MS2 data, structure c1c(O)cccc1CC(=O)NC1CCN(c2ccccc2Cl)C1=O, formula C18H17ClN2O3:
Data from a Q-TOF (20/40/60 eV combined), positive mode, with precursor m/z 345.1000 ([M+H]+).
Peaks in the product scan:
140.027 100 C7H7ClN+
211.064 92 C10H12ClN2O+
107.050 21 C7H7O+
345.101 11 C18H18ClN2O3+
194.037 11 C10H9ClNO+
327.091 10 C18H16ClN2O2+
77.039 6 C6H5+
CCS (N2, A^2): 179.7
